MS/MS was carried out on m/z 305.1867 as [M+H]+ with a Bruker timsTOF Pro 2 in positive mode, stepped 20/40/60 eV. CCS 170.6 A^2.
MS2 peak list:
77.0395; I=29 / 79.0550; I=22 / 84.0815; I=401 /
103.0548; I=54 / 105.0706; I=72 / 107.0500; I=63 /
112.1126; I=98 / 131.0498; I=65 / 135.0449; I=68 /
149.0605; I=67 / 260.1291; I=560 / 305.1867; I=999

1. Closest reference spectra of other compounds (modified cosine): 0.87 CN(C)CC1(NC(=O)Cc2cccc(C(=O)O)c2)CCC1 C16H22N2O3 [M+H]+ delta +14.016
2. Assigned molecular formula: C17H24N2O3
3. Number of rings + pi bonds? 7
4. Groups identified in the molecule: carboxylic acid, amide, tertiary amine, benzene ring
5. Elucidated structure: CN(C)CC1(NC(=O)CCc2ccc(C(=O)O)cc2)CCC1
6. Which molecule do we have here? 4-[2-({1-[(dimethylamino)methyl]cyclobutyl}carbamoyl)ethyl]benzoic acid
